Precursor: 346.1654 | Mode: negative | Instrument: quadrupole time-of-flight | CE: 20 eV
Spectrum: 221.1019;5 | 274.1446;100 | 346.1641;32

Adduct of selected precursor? [M-H]-
Molecule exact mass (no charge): 347.1733
Provide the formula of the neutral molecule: C19H25NO5
Which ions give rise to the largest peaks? 274.1446 C16H20NO3-
Ring/double-bond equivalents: 8
Identify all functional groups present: carboxylic acid, amide, benzene ring
Suggested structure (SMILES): O=C(O)CCN(C(=O)c1ccccc1OCC1CC1)C1CCOCC1
